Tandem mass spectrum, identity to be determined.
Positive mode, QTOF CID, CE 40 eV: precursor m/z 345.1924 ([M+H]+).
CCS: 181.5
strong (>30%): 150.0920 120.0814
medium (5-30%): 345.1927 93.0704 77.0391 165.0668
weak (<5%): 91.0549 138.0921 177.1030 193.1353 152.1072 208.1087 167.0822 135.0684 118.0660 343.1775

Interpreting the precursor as [M+H]+ gives M = 345.1924 - 1.0073, i.e. 344.1851 Da.
44 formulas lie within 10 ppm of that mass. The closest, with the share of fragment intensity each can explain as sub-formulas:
C18H24N4O3 +0.8 ppm, 100%
C11H24N10OS -1.2 ppm, 100%
C15H25FN4O4 -2.5 ppm, 100%
C14H20N10O +8.6 ppm, 100%
Coverage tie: C18H24N4O3 and C14H20N10O. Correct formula C18H24N4O3, mass error +0.8 ppm, RDBE 9.
With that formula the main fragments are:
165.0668 C8H9N2O2+, loss of C10H16N2O
150.0920 C9H12NO+, loss of C9H13N3O2
120.0814 C8H10N+, loss of C10H15N3O3
91.0549 C7H7+, loss of C11H18N4O3
77.0391 C6H5+, loss of C12H20N4O3
Each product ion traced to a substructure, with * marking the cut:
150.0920 *Cc1ncc(C)c(OC)c1C
120.0814 *Cc1ncc(C)c(*)c1C
What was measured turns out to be COc1c(C)cnc(CN2CC3COCC3(c3nnc(C)o3)C2)c1C, i.e. C18H24N4O3.
Isomeric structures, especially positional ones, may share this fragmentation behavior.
